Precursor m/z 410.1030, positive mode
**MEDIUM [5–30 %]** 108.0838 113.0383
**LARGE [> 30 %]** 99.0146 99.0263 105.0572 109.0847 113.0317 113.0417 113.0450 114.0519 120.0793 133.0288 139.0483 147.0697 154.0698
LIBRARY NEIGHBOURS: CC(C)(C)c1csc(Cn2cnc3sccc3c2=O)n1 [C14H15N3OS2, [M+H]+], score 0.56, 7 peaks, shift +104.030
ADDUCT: [M+Na]+
NEUTRAL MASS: 387.1140
FORMULA: C20H21NO5S
FRAGMENTS: 133.0288 C8H5O2+; 120.0793 C6H11NNa+; 113.0383 C9H5+; 113.0317 C5H7NS+; 99.0263 C5H7S+
SMILES: C1CN(C(=O)C2CC2C(=O)O)C(c2cccs2)c2cc(OC)c(OC)cc21
INSTRUMENT: Bruker timsTOF Pro 2
COLLISION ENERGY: 60 eV
CCS: 204.5
